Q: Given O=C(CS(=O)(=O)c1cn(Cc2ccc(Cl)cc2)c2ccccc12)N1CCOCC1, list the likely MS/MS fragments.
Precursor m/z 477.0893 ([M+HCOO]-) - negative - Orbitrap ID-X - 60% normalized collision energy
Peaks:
strong (>30%): 44.9976 78.9853 218.9986 344.0143
medium (5-30%): 63.9618 142.0654 155.0368 238.0420 240.0575 316.0196 318.0351
weak (<5%): 144.0445 194.0270 220.0061 237.0337 252.0575 254.0367 255.0444 280.0520 285.0013
